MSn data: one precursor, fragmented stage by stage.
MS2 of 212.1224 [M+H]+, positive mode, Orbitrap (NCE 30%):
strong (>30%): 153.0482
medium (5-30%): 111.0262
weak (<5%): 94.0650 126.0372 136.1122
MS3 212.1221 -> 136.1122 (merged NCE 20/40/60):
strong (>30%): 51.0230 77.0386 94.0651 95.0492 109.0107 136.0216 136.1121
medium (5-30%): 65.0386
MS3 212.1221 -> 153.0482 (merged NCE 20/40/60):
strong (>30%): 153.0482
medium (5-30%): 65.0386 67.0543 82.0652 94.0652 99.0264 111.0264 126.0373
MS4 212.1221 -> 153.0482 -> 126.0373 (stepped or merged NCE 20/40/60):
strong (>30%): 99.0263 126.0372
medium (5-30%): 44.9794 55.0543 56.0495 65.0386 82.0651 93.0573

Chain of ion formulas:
C10H18N3S+ -(C3H9N)-> C7H9N2S+ -(CHN)-> C6H8NS+
1. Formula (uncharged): C10H17N3S
2. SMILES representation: CCCNC1CCc2nc(N)sc2C1
